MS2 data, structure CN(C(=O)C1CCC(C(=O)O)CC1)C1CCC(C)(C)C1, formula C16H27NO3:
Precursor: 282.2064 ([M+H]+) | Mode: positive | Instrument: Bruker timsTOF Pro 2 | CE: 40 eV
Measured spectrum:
79.055 <23>
81.070 <76>
83.086 <18>
91.054 <7>
97.102 <10>
109.065 <46>
122.097 <10>
137.060 <44>
140.107 <30>
150.092 <20>
168.102 <50>
186.113 <100>
CCS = 173.8
